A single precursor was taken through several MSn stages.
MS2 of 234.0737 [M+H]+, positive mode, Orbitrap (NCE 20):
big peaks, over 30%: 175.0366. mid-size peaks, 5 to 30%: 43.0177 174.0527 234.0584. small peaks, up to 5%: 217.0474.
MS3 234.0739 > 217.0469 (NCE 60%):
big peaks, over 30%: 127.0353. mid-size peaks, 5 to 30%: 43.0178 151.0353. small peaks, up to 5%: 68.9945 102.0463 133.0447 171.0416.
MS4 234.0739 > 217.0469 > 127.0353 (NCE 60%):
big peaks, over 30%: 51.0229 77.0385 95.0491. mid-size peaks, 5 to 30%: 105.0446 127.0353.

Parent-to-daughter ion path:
C10H11F3NO2+ -(H3N)-> C10H8F3O2+ -(C3H3FO2)-> C7H5F2+
FORMULA	C10H10F3NO2
SMILES	c1cc(C(F)(F)F)ccc1C(N)CC(=O)O
